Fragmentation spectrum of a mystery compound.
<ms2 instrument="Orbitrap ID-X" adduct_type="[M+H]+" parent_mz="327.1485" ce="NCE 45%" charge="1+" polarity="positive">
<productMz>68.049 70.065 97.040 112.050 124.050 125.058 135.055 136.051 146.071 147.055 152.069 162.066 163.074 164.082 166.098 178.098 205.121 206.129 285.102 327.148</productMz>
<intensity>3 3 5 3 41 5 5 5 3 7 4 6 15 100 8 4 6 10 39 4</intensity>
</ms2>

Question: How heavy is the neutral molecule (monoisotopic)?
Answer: 326.1413
Question: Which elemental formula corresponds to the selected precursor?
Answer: C14H23N4O3S+
Question: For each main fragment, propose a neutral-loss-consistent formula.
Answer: 285.102 C11H17N4O3S+, 206.129 C11H16N3O+, 166.098 C8H12N3O+, 164.082 C8H10N3O+, 163.074 C8H9N3O+, 162.066 C8H8N3O+, 147.055 C8H7N2O+, 124.050 C5H6N3O+
Question: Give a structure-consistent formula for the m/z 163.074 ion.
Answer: C8H9N3O+
Question: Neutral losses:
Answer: C3H6 (propene) to 285.102
Question: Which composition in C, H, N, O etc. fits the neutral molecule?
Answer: C14H22N4O3S
Question: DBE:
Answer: 6
Question: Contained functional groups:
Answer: aniline nitrogen, sulfonamide, pyrrolidine
Question: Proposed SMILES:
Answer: CCCOc1nccnc1N1CCC(NS(=O)(=O)C2CC2)C1
Question: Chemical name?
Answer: N-[1-(3-PROPOXYPYRAZIN-2-YL)PYRROLIDIN-3-YL]CYCLOPROPANESULFONAMIDE
